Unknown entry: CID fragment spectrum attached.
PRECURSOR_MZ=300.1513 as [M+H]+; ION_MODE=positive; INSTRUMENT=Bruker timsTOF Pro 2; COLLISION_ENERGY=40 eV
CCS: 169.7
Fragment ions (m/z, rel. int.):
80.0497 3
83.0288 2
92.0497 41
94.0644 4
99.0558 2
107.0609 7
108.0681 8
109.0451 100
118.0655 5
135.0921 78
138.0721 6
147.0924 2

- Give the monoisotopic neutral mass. 299.1434
- Deduce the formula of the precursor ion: C17H19FN3O+
- Formula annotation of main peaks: 135.0921 C8H11N2+; 109.0451 C7H6F+; 108.0681 C6H8N2+; 107.0609 C6H7N2+; 92.0497 C6H6N+
- Which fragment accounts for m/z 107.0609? C6H7N2+
- Neutral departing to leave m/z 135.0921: C9H8FNO
- Class-specific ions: 109.0451 = fluorobenzyl
- What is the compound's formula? C17H18FN3O
- Total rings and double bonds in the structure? 10
- Contained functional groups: lactam; secondary amine; benzene ring; pyridine; aryl fluoride
- Write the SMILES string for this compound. O=C1C(NCc2ccccn2)CCN1Cc1ccc(F)cc1
